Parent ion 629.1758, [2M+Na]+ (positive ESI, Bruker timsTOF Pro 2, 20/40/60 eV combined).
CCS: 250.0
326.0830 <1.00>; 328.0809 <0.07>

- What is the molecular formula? C16H17NO3S
